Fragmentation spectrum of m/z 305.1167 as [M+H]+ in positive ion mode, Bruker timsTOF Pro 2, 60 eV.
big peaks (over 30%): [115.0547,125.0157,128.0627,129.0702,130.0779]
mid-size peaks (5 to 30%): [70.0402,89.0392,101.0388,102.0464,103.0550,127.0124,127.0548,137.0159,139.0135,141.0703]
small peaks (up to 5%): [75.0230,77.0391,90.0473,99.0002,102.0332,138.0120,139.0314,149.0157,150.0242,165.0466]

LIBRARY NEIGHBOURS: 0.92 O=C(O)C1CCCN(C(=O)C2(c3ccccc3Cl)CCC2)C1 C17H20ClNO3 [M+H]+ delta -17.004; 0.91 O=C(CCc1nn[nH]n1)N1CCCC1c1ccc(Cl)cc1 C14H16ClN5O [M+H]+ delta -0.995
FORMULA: C15H17ClN4O
DIAGNOSTIC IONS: 125.0157 = chlorobenzyl
SMILES: CC(C(=O)NC1(c2ccccc2Cl)CCC1)n1cncn1
NAME: N-[1-(2-chlorophenyl)cyclobutyl]-2-(1H-1,2,4-triazol-1-yl)propanamide
